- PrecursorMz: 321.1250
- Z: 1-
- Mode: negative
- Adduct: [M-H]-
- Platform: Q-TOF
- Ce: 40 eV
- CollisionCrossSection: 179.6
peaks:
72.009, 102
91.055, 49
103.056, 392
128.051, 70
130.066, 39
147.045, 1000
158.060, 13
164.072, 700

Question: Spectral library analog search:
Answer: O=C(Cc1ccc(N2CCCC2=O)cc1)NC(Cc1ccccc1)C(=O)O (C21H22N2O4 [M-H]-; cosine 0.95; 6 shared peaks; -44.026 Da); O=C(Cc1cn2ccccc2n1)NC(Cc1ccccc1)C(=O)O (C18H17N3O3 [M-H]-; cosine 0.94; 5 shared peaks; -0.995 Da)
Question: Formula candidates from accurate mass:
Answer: C19H18N2O3 (+1.7 ppm), C17H20F2N2S (+2.3 ppm), C15H24ClFO4 (-7.6 ppm); 48 CHNOPSFCl formulas within 10 ppm
Question: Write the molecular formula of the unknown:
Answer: C19H18N2O3
Question: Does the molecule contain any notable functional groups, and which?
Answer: carboxylic acid; amide; benzene ring; indole
Question: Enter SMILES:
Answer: O=C(Cc1c[nH]c2ccccc12)NC(Cc1ccccc1)C(=O)O
Question: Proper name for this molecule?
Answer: indole-3-acetyl-phenylalanine
